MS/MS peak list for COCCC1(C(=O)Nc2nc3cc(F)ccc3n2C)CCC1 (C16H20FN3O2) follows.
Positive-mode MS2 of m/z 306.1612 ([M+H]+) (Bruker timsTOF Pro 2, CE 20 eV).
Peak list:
0-5%: m/z 83.0863 [C6H11+]
5-30%: m/z 81.0708 [C6H9+],246.1047 [C13H13FN3O+]
30-100%: m/z 306.1616 [C16H21FN3O2+],274.1355 [C15H17FN3O+],113.0969 [C7H13O+],141.0919 [C8H13O2+]
